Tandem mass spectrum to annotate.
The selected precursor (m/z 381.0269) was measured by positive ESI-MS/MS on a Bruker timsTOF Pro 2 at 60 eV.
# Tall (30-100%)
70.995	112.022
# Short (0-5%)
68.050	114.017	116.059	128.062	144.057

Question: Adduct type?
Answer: [M+H]+
Question: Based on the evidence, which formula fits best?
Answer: C16H17BrN2O2S
Question: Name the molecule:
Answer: (3S,4R)-4-(4-bromophenyl)-1-[(2-methyl-1,3-thiazol-5-yl)methyl]pyrrolidine-3-carboxylic acid
Question: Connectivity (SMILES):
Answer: c1(C2CN(Cc3cnc(C)s3)CC2C(=O)O)ccc(Br)cc1
